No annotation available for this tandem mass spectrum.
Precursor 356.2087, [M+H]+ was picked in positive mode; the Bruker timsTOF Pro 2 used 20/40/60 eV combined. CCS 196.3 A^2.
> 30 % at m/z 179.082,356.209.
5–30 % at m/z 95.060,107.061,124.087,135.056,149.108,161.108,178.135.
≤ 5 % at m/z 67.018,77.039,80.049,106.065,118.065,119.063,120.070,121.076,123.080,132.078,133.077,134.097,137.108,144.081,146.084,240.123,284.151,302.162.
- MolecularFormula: C19H25N5O2
- Identify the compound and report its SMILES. CC1Cc2c(C(=O)N3CCc4c(ncn4C4CCC4)C3)n[nH]c2C(C)O1
